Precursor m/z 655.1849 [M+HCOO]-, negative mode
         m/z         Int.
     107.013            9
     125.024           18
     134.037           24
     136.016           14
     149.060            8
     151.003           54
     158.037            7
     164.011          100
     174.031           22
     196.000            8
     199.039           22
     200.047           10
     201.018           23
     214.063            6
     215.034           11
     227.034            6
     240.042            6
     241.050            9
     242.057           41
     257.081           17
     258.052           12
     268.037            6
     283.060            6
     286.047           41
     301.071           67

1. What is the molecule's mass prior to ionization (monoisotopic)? 610.1898
2. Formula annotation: C28H34O15
3. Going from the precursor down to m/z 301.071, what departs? C13H22O11
4. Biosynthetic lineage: Shikimates and Phenylpropanoids > Flavonoids
5. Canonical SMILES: COc1ccc(C2CC(=O)c3c(O)cc(OC4OC(COC5OC(C)C(O)C(O)C5O)C(O)C(O)C4O)cc3O2)cc1O
6. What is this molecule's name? hesperidin
7. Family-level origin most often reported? Rutaceae
8. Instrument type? Orbitrap ID-X
9. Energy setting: NCE 60
